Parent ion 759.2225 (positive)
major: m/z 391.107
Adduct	[2M+Na]+
Formula	C23H16N2O3
Instrument	Bruker timsTOF Pro 2
Collision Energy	20 eV
Ccs	258.3
